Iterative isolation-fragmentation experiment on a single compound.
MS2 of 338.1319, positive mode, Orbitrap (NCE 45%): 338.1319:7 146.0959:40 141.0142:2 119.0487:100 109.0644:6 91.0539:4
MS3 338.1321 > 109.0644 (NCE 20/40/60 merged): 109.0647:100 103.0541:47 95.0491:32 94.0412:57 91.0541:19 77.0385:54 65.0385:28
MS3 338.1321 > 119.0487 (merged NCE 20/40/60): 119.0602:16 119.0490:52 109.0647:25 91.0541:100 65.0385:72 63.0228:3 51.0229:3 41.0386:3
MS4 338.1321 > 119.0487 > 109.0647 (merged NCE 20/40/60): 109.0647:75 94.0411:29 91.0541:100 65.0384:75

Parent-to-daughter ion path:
C19H20N3OS+ -(C11H13N3S)-> C8H7O+
Adduct: [M+H]+
Formula: C19H19N3OS
Smiles: Cc1cccc(C(=O)Nc2nnc(-c3c(C)cc(C)cc3C)s2)c1
